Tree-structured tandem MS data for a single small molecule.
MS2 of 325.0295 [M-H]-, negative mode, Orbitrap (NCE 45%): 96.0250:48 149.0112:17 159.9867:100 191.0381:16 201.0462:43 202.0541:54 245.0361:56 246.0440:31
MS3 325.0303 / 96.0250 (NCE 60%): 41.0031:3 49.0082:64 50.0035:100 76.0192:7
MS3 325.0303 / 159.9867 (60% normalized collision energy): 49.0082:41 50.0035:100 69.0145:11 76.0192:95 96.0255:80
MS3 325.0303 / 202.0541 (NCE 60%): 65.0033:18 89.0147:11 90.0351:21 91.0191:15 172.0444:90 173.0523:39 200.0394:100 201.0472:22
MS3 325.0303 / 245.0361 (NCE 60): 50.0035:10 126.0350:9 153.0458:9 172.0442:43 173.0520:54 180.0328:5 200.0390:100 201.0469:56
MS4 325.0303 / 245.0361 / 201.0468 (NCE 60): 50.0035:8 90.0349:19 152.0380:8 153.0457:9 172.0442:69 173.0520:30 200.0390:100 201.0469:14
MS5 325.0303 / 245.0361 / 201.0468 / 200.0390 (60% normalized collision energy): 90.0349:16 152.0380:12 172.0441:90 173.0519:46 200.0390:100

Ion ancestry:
C13H10FN2O5S-, minus C8H7NO5S gives C5H3FN-
- Assigned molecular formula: C13H11FN2O5S
- Structure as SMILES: COc1ccc(C(=O)O)cc1NS(=O)(=O)c1cncc(F)c1
